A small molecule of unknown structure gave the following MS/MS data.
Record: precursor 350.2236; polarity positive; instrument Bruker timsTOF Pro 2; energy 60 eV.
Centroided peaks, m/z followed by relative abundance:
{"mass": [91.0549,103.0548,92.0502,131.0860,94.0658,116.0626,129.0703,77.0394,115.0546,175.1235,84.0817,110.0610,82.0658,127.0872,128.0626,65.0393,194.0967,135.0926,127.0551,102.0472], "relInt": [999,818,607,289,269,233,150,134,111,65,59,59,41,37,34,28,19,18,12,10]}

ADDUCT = [M+H]+
FORMULA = C22H27N3O
SMILES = O=C(NC1(c2ccccc2)CCC1)C1CCCN(Cc2cccnc2)C1
NAME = N-(1-phenylcyclobutyl)-1-[(pyridin-3-yl)methyl]piperidine-3-carboxamide
